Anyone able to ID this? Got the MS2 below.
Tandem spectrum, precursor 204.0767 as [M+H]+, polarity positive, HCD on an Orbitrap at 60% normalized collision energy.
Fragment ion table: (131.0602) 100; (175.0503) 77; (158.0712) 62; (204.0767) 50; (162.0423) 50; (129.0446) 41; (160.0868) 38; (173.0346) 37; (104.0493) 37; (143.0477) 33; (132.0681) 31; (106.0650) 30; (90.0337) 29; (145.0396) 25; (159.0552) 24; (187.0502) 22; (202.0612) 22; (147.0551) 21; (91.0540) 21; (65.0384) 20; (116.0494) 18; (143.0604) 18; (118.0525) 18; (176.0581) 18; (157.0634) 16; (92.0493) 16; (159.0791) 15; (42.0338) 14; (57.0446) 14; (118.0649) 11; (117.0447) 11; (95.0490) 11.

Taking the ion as [M+H]+, the neutral mass is 204.0767 - 1.0073 = 203.0694 Da.
With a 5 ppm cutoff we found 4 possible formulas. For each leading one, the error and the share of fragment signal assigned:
C10H9N3O2 -0.3 ppm, 100%
C7H13ClF3N +2.8 ppm, 0%
C5H10ClN7 +4.0 ppm, 5%
C5H12F3N3S -4.8 ppm, 5%
Peak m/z 131.0602 is consistent with C8H7N2+, a subformula of C10H9N3O2 but not of C5H10ClN7.
Of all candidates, C10H9N3O2 explains the product ions best (-0.3 ppm, RDBE 8).
Fragment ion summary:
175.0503 C9H7N2O2+, loss of CH3N
160.0868 C9H10N3+, loss of carbon dioxide (CO2)
158.0712 C9H8N3+, loss of formic acid (or H2O + CO) (CH2O2)
131.0602 C8H7N2+, loss of C2H3NO2
129.0446 C8H5N2+, loss of C2H5NO2
So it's C(=O)(O)c1ccc2c(NC)ncnc2c1, which fits C10H9N3O2.
